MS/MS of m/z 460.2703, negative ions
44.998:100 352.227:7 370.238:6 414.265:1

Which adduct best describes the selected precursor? [M+HCOO]-
Formula: C25H37NO4
What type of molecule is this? Lipids and lipid-like molecules > Fatty Acyls > Eicosanoids
Structural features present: amide, alcohol, benzene ring
Best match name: Bimatoprost
Enter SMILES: CCNC(=O)CCCC=CCC1C(O)CC(O)C1C=CC(O)CCc1ccccc1
Instrument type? Orbitrap ID-X
CE: NCE 20%
